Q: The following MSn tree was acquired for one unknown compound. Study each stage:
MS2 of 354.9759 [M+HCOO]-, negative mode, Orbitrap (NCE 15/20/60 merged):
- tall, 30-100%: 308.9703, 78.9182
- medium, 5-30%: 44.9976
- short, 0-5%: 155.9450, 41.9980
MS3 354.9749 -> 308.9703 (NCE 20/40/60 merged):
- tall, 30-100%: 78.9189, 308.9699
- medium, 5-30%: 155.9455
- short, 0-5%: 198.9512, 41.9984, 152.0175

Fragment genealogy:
C13H12BrN2O3S- -(CH2O2)-> C12H10BrN2OS-
formula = C12H11BrN2OS
smiles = O=C(NCCc1cccs1)c1cncc(Br)c1
